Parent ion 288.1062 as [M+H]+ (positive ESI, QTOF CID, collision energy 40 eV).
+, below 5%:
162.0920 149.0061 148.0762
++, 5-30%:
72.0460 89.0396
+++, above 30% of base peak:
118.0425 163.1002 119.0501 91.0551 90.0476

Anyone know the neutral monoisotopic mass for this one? 287.0980. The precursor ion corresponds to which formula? C16H18NO2S+. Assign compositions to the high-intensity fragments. 163.1002 C10H13NO+, 119.0501 C8H7O+, 118.0425 C8H6O+. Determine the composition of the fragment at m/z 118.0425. C8H6O+. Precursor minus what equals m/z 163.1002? C6H5OS. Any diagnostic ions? 91.0551 = benzyl/tropylium. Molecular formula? C16H17NO2S. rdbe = 9. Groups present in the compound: amide, phenol, thioether, benzene ring. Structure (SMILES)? S(Cc1cccc(C(=O)N(C)C)c1)c1ccc(O)cc1.
